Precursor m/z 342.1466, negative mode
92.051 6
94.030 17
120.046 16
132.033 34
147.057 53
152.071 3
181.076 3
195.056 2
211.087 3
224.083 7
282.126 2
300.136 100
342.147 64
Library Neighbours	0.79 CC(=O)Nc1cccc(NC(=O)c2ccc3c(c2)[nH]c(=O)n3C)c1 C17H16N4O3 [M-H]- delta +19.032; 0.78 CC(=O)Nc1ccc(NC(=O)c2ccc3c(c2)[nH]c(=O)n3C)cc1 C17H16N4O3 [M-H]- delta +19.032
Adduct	[M-H]-
Candidate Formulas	C18H21N3O4 (+2.0 ppm), C16H26NO5P (-2.9 ppm), C14H25F3NO3P (+4.3 ppm), C12H26ClN3O6 (+8.3 ppm); 50 CHNOPSFCl formulas within 10 ppm
Formula	C18H21N3O4
Precursor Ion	C18H20N3O4-
Neutral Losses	C2H2O (ketene) to 300.136
Rdbe	10
Smiles	COCCn1cc(C(=O)Nc2ccccc2N(C)C(C)=O)ccc1=O
Name	1-(2-methoxyethyl)-N-[2-(N-methylacetamido)phenyl]-6-oxo-1,6-dihydropyridine-3-carboxamide
Instrument	Bruker timsTOF Pro 2
Collision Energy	stepped 20/40/60 eV
Ccs	180.8
